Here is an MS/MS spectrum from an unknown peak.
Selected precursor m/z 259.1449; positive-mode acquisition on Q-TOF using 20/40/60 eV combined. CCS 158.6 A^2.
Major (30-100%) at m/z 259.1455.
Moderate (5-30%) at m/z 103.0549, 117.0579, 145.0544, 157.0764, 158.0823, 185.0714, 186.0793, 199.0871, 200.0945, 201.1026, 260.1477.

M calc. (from [M+H]+): 259.1449 - 1.0073 = 258.1376 Da
Within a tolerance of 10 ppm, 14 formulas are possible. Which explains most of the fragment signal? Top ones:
C6H20FN6O2P +2.7 ppm, 61%
C15H18N2O2 +3.1 ppm, 74%
C10H19ClN6 +6.4 ppm, 58%
C10H18F4N2O +8.1 ppm, 54%
C8H15FN8O +9.1 ppm, 74%
Tied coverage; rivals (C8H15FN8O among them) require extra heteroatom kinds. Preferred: C15H18N2O2, +3.1 ppm, RDBE 8.
With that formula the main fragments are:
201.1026 C12H13N2O+, loss of C3H6O
199.0871 C12H11N2O+, loss of C3H8O
186.0793 C11H10N2O+, loss of C4H9O
185.0714 C11H9N2O+, loss of C4H10O
158.0823 C10H10N2+, loss of C5H9O2
157.0764 C10H9N2+, loss of C5H10O2
145.0544 C9H7NO+, loss of C6H12NO
Substructure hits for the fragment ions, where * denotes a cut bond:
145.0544 *Oc1cccc2c(*)nccc12
ID: COc1cccc2c(N3CCOC(C)C3)nccc12  FORMULA: C15H18N2O2
Stereochemistry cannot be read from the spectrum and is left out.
